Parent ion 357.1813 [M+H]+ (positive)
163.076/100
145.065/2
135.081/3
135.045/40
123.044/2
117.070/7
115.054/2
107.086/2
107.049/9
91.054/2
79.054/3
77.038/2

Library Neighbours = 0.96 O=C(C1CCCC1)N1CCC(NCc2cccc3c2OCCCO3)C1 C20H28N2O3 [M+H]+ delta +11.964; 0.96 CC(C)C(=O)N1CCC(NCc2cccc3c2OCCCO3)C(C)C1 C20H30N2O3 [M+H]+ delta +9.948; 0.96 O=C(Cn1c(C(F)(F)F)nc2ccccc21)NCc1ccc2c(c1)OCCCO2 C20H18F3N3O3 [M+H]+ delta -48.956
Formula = C20H24N2O4
Precursor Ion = C20H25N2O4+
Smiles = O=C(c1ccoc1)N1CCC(NCc2cccc3c2OCCCO3)CC1
Instrument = Bruker timsTOF Pro 2
Collision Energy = 40 eV
Ccs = 183.8
